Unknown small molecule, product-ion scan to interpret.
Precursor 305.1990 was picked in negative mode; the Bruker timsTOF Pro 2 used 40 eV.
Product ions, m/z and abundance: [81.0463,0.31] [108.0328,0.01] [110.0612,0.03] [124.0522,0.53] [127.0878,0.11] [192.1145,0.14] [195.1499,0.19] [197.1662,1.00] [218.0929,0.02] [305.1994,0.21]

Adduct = [M-H]-
Formula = C16H26N4O2
Name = 1-(2-methyl-1H-imidazole-4-carbonyl)-N-(3-methylbutan-2-yl)piperidine-4-carboxamide
Smiles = C1CC(C(=O)NC(C)C(C)C)CCN1C(=O)c1c[nH]c(C)n1
